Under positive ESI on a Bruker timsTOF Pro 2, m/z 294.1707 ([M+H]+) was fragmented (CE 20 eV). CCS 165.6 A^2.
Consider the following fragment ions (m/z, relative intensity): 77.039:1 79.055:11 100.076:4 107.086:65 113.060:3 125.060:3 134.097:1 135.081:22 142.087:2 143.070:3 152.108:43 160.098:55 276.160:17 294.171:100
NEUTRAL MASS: 293.1627
FRAGMENTS: 276.160 C16H22NO3+, 160.098 C7H14NO3+, 152.108 C9H14NO+, 135.081 C9H11O+, 107.086 C8H11+
FORMULA: C16H23NO4
GROUPS: carboxylic acid, amide
SMILES: O=C(O)CC1(NC(=O)C2CC3C=CC2CC3)CCOCC1
